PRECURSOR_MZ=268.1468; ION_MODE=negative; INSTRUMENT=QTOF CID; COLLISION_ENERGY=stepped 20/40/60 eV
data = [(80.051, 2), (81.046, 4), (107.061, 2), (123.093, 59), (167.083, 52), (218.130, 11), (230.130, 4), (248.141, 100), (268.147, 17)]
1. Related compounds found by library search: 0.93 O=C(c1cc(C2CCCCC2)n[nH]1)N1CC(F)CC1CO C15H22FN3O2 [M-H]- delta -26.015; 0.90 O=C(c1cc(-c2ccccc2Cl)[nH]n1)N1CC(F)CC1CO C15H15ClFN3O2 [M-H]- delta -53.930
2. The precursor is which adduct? [M-H]-
3. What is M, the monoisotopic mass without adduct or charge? 269.1540
4. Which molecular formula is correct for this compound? C13H20FN3O2
5. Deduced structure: CC(C)(C)c1cc(C(=O)N2CC(F)CC2CO)[nH]n1
